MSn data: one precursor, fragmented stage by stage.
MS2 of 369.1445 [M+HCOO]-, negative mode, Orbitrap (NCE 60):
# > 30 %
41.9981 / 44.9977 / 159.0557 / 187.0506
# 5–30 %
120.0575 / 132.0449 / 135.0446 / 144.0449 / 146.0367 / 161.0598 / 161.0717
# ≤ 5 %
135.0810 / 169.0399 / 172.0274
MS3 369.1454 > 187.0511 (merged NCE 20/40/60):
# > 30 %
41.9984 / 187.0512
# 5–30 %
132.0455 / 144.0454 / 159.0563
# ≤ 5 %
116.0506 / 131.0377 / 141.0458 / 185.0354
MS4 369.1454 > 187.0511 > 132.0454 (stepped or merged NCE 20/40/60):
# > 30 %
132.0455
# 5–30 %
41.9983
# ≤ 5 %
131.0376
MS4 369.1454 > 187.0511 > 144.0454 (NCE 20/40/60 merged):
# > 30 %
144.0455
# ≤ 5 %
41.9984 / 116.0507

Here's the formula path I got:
C20H21N2O5- -(C10H14O3)-> C10H7N2O2- -(C2HNO)-> C8H6NO-
C20H21N2O5- -(C10H14O3)-> C10H7N2O2- -(CHNO)-> C9H6NO-
formula: C19H20N2O3
name: 2-(3-methoxy-4-methylphenyl)-N-(1-oxo-1,2,3,4-tetrahydroisoquinolin-5-yl)acetamide
smiles: COc1cc(CC(=O)Nc2cccc3c2CCNC3=O)ccc1C
